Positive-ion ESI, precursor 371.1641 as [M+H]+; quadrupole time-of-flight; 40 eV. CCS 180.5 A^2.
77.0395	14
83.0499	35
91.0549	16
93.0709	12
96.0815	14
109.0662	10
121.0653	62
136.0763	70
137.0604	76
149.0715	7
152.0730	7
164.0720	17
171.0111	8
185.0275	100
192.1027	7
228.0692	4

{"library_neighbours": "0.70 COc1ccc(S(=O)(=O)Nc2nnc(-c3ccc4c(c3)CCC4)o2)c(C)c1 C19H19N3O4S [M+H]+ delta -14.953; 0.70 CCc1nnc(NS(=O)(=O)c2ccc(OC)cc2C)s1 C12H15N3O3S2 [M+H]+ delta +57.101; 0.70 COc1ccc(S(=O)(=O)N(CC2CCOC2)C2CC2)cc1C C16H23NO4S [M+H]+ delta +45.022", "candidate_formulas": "C12H25Cl2FN8 (+1.3 ppm), C17H26N2O5S (+1.6 ppm), C10H24ClFN10S (-2.8 ppm), C11H24F5N4O2P (+3.0 ppm), C12H27ClN6O3S (+3.9 ppm); 85 CHNOPSFCl formulas within 10 ppm", "formula": "C17H26N2O5S", "fragments": "185.0275 C8H9O3S+, 164.0720 C9H10NO2+, 136.0763 C8H10NO+, 121.0653 C8H9O+, 83.0499 C5H7O+", "rdbe": "6", "smiles": "CCC(=O)NCc1cc(S(=O)(=O)N(C)CC2CCOC2)ccc1OC", "name": "N-[(2-methoxy-5-{methyl[(oxolan-3-yl)methyl]sulfamoyl}phenyl)methyl]propanamide"}
